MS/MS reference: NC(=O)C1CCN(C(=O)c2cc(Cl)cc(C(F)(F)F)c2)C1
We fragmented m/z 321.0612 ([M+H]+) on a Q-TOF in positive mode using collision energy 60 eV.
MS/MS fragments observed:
large, 30-100% | 178.988 [C7H3ClF3+]
medium, 5-30% | 144.019 [C7H3F3+], 206.986
small, 0-5% | 143.011 [C7H2F3+]
